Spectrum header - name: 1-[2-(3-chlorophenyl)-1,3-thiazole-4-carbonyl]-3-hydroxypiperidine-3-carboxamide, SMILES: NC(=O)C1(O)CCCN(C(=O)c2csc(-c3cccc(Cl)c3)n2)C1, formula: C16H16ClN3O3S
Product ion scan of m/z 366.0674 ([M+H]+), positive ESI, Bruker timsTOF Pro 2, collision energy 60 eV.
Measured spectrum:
m/z 84.975 intensiteit 4
m/z 110.060 intensiteit 2 = C6H8NO+
m/z 111.000 intensiteit 7 = C6H4Cl+
m/z 150.011 intensiteit 36
m/z 154.971 intensiteit 3
m/z 158.007 intensiteit 5 = C9H4NS+
m/z 159.014 intensiteit 25 = C9H5NS+
m/z 162.010 intensiteit 8
m/z 166.972 intensiteit 8
m/z 193.983 intensiteit 100 = C9H5ClNS+
m/z 221.978 intensiteit 82 = C10H5ClNOS+
m/z 239.988 intensiteit 2
